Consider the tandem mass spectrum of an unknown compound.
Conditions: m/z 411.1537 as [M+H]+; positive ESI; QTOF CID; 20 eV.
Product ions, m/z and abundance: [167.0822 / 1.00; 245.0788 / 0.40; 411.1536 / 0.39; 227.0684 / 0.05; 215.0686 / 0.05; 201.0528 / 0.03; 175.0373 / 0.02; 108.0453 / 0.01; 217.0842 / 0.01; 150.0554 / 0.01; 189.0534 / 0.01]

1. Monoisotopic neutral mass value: 410.1453
2. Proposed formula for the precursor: C20H22F3N2O4+
3. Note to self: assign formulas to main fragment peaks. 245.0788 C12H12F3O2+, 227.0684 C12H10F3O+, 215.0686 C11H10F3O+
4. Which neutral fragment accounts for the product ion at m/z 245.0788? C8H10N2O2
5. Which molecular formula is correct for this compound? C20H21F3N2O4
6. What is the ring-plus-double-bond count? 10
7. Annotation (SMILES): O=C(CCc1ccc(=O)[nH]c1)NC1(c2cccc(OC(F)(F)F)c2)CCOCC1
